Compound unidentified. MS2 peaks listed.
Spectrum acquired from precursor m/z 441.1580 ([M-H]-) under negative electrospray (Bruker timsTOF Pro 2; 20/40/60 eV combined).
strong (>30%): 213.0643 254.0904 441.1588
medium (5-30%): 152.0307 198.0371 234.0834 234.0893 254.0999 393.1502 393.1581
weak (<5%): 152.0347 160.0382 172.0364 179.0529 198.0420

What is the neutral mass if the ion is [M-H]-? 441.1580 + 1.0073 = 442.1653 Da.
formula_candidates=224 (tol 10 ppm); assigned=C20H25F3N4O2S; error=+0.6 ppm; rdbe=9
Assigned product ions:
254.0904 C12H11F3N3-, loss of C8H13NO2S
234.0834 C12H10F2N3-, loss of C8H14FNO2S
Fragmentation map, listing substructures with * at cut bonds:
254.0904 *Cc1c(C)nn(-c2ccc(C(F)(F)F)cn2)c1C
Hence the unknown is c1(CC(=O)NCC2(SC)CCOCC2)c(C)nn(-c2ccc(C(F)(F)F)cn2)c1C, corresponding to C20H25F3N4O2S.
